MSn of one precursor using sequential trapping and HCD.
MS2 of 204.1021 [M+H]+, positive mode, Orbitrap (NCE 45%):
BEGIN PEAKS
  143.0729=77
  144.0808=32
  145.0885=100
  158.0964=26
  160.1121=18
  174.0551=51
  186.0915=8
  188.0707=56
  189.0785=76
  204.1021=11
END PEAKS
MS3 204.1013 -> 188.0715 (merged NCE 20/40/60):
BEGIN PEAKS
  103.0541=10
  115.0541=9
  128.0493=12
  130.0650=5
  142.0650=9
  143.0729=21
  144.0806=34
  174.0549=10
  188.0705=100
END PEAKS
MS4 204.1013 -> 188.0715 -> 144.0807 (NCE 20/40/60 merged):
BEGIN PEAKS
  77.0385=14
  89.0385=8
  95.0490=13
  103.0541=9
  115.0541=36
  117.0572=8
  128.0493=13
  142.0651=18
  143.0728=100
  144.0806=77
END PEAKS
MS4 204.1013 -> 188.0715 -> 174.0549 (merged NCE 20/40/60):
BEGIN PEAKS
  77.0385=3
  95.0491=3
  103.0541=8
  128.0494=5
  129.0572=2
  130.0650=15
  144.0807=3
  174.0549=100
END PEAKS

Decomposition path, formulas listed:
C12H14NO2+ -(CH4)-> C11H10NO2+ -(CO2)-> C10H10N+
C12H14NO2+ -(CH4)-> C11H10NO2+ -(CH2)-> C10H8NO2+
Question: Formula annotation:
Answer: C12H13NO2
Question: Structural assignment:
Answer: CC1=Nc2cccc(C(=O)O)c2C1(C)C
